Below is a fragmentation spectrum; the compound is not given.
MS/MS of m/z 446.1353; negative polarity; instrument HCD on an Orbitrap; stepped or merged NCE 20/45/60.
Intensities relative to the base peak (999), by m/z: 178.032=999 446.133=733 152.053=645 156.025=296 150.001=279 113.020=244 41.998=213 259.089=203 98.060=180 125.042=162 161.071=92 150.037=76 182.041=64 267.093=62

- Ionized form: [M-H]-
- Anyone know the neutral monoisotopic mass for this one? 447.1428
- Which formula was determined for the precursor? C22H22F2N3O3S-
- Motif-indicating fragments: 41.998 = cyanate
- Molecular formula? C22H23F2N3O3S
- Compound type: Benzoyl derivatives
- What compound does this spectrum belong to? N-(3-carbamoyl-4,5,6,7-tetrahydro-1-benzothiophen-2-yl)-1-(3,5-difluorobenzoyl)piperidine-3-carboxamide
- Compound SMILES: c1(C(N)=O)c(NC(=O)C2CCCN(C(=O)c3cc(F)cc(F)c3)C2)sc2c1CCCC2
